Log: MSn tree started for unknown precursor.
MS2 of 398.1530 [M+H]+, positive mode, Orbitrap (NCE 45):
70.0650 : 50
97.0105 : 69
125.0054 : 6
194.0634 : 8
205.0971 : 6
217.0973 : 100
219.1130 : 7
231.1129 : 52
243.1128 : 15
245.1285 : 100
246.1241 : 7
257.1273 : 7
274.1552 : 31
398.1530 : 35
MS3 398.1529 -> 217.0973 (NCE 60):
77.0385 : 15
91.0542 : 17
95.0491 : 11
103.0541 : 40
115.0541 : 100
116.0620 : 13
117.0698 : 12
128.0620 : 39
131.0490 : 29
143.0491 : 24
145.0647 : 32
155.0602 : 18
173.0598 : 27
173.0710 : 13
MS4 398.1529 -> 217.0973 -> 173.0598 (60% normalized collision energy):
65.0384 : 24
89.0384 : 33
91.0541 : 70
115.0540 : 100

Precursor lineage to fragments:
C21H24N3O3S+ -(C9H11NOS)-> C12H13N2O2+ -(CH4N2)-> C11H9O2+
{"formula": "C21H23N3O3S", "smiles": "COc1ccc(-c2cc3n(n2)CCCN(C(=O)Cc2cccs2)C3)cc1OC"}
